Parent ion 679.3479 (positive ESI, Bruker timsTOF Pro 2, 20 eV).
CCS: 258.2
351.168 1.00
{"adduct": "[2M+Na]+", "formula": "C19H24N2O3", "fragments": "351.168 C19H24N2NaO3+", "rdbe": "9"}
